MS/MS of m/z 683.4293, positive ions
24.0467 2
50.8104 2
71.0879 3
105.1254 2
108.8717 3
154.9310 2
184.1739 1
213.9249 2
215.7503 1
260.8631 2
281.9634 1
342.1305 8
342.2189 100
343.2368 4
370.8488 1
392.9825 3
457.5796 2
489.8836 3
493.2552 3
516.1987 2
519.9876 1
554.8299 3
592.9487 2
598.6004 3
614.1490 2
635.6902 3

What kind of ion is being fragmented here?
[2M+H]+
Q: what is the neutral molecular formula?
C20H27N3O2
Which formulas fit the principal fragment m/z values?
342.2189 C20H28N3O2+
Structure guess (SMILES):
Cc1ccc(C)c(C2CCCN2C(=O)NCc2cc(C(C)C)no2)c1
Instrument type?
Bruker timsTOF Pro 2
CE:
20 eV
CCS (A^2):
249.9
